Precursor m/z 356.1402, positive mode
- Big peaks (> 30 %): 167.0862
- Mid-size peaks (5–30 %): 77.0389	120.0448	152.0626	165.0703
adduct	[M+H]+
neutral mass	355.1321
formula	C22H17N3O2
diagnostic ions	77.0389 = phenyl
groups	amide, benzene ring
smiles	c1ccc(-c2nonc2NC(=O)C(c2ccccc2)c2ccccc2)cc1
instrument	Bruker timsTOF Pro 2
collision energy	40 eV
ccs	180.2
